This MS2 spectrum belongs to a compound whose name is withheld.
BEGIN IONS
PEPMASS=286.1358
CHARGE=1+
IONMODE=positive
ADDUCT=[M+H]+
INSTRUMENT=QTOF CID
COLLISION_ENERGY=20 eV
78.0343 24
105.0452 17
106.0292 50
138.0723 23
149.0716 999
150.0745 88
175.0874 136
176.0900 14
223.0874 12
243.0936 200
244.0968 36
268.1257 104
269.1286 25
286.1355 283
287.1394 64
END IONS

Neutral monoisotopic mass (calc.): 285.1277
Elemental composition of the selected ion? C16H17FN3O+
Annotate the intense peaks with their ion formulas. 268.1257 C16H15FN3+; 243.0936 C14H12FN2O+; 175.0874 C10H11N2O+; 149.0716 C8H9N2O+; 106.0292 C6H4NO+
Looking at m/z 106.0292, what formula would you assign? C6H4NO+
Losses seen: H2O (water) to 268.1257
MolecularFormula: C16H16FN3O
Rings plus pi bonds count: 10
Please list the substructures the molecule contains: amide, aniline nitrogen, benzene ring, pyridine, piperazine, aryl fluoride
Identify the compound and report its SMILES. O=C(c1ccccn1)N1CCN(c2ccccc2F)CC1
